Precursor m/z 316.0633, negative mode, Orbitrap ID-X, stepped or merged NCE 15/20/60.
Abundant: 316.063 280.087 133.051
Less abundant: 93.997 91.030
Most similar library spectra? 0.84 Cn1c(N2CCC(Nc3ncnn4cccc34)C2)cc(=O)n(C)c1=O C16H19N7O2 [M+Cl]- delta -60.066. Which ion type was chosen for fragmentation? [M+Cl]-. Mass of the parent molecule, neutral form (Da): 281.0946. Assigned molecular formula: C11H15N5O2S. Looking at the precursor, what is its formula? C11H15ClN5O2S-. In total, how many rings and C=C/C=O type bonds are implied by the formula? 7. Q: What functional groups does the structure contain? sulfonamide; pyrimidine. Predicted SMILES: CS(=O)(=O)NC1CC(Nc2ncnc3[nH]ccc23)C1.
